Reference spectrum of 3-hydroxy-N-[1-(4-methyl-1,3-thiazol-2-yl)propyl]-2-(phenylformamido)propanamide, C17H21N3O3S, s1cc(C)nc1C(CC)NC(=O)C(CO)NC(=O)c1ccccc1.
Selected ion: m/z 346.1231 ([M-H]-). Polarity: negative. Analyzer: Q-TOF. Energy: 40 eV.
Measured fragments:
mass: [316.1138,287.0747,239.1184,217.0983,198.0798,161.0717,160.0396,134.0605,120.0447,116.0501,98.0073,70.9965]
intensity: [5,6,7,15,3,2,19,12,9,5,100,2]
annotation: ["C16H18N3O2S-",null,null,"C12H13N2O2-","C12H10N2O-","C9H9N2O-","C9H6NO2-","C8H8NO-","C7H6NO-","C8H6N-","C4H4NS-",null]
Collision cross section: 186.9
